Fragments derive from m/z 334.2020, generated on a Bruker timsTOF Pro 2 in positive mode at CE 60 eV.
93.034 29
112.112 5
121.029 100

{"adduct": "[M+H]+", "formula": "C19H27NO4", "fragments": "121.029 C7H5O2+; 112.112 C7H14N+; 93.034 C6H5O+", "smiles": "CC1(C)CN(C(=O)c2ccc(OC3CCOCC3)cc2)CCC1O", "name": "3,3-dimethyl-1-[4-(oxan-4-yloxy)benzoyl]piperidin-4-ol"}
